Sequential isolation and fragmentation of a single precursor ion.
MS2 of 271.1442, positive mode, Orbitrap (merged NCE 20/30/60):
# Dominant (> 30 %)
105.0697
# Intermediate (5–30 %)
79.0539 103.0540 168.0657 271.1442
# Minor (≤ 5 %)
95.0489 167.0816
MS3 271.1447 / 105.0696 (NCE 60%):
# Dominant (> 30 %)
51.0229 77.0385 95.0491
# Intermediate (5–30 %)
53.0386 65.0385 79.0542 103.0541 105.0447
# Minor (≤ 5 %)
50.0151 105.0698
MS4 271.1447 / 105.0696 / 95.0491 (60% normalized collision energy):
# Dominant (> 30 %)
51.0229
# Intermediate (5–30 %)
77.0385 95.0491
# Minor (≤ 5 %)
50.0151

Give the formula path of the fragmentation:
C16H19N2O2+, minus C8H10N2O2 gives C8H9+
ADDUCT	[M+H]+
FORMULA	C16H18N2O2
SMILES	Cc1cc(=O)c(C(=O)NCc2ccccc2C)cn1C
